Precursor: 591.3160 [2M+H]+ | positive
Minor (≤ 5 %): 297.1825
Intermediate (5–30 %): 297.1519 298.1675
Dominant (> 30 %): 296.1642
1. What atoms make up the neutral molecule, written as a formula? C15H17N7
2. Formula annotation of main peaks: 296.1642 C15H18N7+
3. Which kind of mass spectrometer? Bruker timsTOF Pro 2
4. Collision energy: 20 eV
5. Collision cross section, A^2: 273.4
